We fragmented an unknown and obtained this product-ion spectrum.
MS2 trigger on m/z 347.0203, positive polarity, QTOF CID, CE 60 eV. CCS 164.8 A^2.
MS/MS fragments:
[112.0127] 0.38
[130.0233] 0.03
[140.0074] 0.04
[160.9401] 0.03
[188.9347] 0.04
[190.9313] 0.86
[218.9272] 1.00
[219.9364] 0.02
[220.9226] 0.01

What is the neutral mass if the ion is [M+H]+? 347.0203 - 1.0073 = 346.0130 Da.
Elemental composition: C13H13BrF2N2O2, +0.5 ppm, RDBE 7.
Breaking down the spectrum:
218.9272 C7H2BrF2O+, loss of C6H12N2O
190.9313 C6H2BrF2+, loss of C7H12N2O2
140.0074 C7H2F2O+, loss of C6H12BrN2O
112.0127 C6H2F2+, loss of C7H12BrN2O2
Here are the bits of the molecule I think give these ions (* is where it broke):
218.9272 *C(=O)c1cc(Br)c(F)cc1F
190.9313 *c1cc(Br)c(F)cc1F
140.0074 *C(=O)c1cc(*)c(F)cc1F
112.0127 *c1cc(*)c(F)cc1F
Confirmed: CC1CN(C(=O)c2cc(Br)c(F)cc2F)CC1C(N)=O (C13H13BrF2N2O2).
